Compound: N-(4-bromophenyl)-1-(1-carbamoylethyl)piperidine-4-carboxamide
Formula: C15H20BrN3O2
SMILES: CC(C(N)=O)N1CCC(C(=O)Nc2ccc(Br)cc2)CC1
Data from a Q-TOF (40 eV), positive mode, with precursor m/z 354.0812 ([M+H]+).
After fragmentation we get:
# 30-100%
110.097 [C7H12N+],138.092 [C8H12NO+],309.060 [C14H18BrN2O+]
# 5-30%
94.066 [C6H8N+],120.081 [C8H10N+],155.118 [C8H15N2O+],183.113 [C9H15N2O2+],266.018 [C12H13BrNO+]
# 0-5%
81.071 [C6H9+],98.097 [C6H12N+],109.089 [C7H11N+],169.961 [C6H5BrN+],197.955 [C7H5BrNO+],252.002 [C11H11BrNO+]
CCS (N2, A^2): 181.6
